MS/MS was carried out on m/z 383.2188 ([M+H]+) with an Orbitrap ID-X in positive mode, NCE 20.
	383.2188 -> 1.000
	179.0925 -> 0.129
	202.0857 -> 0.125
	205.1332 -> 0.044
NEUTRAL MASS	382.2117
CANDIDATE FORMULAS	C20H26N6O2 (-0.5 ppm), C22H29F3O2 (-1.2 ppm), C18H39O2PS2 (-3.6 ppm), C19H30F4O3 (-4.1 ppm), C22H35ClOS (+4.7 ppm); 30 CHNOPSFCl formulas within 5 ppm
FORMULA	C20H26N6O2
FRAGMENTS	205.1332 C12H17N2O+, 202.0857 C12H12NO2+, 179.0925 C8H11N4O+
GROUPS	lactam, urea, benzene ring
SMILES	Cc1nnc2n1CC(NC(=O)Nc1cccc(CN3CCCCC3=O)c1)CC2
